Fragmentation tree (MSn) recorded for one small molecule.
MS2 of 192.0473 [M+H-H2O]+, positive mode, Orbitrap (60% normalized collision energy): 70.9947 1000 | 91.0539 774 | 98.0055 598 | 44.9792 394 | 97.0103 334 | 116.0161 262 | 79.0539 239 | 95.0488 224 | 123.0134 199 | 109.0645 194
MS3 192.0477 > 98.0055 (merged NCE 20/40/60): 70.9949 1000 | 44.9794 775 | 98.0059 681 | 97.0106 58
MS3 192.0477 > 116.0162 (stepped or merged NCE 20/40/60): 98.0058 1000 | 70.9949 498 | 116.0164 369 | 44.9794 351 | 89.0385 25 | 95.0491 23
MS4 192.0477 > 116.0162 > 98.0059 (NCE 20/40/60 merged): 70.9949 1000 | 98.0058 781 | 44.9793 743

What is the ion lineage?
C10H10NOS+ -(C6H6O)-> C4H4NS+
Elemental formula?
C10H11NO2S
Which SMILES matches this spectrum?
O=C(O)C1C2CCC1(c1cscn1)C2
